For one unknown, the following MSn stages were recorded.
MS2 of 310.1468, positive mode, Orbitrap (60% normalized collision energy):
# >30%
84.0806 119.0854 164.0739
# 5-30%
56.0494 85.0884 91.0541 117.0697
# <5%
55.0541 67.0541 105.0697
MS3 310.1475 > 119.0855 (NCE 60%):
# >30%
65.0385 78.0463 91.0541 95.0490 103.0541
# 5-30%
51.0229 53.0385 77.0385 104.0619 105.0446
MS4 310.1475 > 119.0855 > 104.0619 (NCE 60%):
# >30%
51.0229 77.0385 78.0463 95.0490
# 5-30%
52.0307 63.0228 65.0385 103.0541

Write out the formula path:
C16H24NO3S+ -(C7H13NO3S)-> C9H11+ -(CH3)-> C8H8+
{"adduct": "[M+H]+", "formula": "C16H23NO3S", "smiles": "CCc1cccc(CC(=O)N2CCC(CS(C)(=O)=O)C2)c1"}
